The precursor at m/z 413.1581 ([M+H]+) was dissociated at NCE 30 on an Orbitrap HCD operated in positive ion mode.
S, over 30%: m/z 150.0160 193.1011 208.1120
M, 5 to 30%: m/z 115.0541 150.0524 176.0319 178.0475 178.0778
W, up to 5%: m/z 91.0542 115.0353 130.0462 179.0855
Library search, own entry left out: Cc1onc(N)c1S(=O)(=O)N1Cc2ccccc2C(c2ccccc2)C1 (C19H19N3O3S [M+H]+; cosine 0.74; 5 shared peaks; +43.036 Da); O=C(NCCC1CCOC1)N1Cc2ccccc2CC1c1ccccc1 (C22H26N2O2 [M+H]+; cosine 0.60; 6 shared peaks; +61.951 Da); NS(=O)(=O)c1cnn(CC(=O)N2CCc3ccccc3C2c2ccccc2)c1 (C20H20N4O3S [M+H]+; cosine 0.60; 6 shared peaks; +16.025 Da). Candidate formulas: C20H16N10O (-0.1 ppm), C22H19F3N4O (-0.7 ppm), C11H28Cl2F2N8S (+1.3 ppm), C12H25F5N6S2 (+1.4 ppm); 78 CHNOPSFCl formulas within 5 ppm. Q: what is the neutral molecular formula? C22H19F3N4O. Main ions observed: 208.1120 C15H14N+, 193.1011 C15H13+, 179.0855 C14H11+, 115.0541 C9H7+, 91.0542 C7H7+. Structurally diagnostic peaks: 91.0542 = benzyl/tropylium. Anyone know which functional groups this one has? amide; benzene ring; trifluoromethyl. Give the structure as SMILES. O=C(c1nnn(C2CC2)c1C(F)(F)F)N1Cc2ccccc2C(c2ccccc2)C1.
